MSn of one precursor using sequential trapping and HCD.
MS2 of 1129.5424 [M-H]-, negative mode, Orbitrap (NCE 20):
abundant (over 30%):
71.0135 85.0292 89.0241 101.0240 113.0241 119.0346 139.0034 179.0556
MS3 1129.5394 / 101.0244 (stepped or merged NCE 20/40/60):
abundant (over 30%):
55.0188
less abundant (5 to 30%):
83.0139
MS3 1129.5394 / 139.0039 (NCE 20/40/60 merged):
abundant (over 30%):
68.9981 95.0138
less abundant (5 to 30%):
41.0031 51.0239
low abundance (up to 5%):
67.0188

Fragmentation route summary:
C55H85O24-, minus C51H80O21 gives C4H5O3-
- Molecular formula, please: C55H86O24
- Class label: Prenol lipids / Terpene glycosides
- Inferred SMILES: CC=C(C)C(=O)OC1C(O)C2(COC(C)=O)C(O)CC3(C)C(=CCC4C5(C)CCC(OC6OC(C(=O)O)C(OC7OC(CO)C(O)C(O)C7O)C(O)C6OC6OC(CO)C(O)C(O)C6O)C(C)(CO)C5CCC43C)C2CC1(C)C
